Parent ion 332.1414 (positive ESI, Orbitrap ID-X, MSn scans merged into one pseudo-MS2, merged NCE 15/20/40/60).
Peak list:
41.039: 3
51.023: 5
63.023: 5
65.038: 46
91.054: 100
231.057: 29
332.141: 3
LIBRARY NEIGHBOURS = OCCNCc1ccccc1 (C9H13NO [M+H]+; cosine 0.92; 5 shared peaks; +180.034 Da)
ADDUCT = [M+H]+
CANDIDATE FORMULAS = C12H21F4N3OS (-0.1 ppm), C19H22ClNO2 (+0.7 ppm), C15H20F3N3S (+3.4 ppm), C13H17N9S (+4.1 ppm), C9H23ClFN7OS (-4.9 ppm); 27 CHNOPSFCl formulas within 5 ppm
FORMULA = C19H22ClNO2
DIAGNOSTIC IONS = 91.054 = benzyl/tropylium
SMILES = c1(OCc2ccccc2)ccc(CNCC2CCCO2)cc1Cl
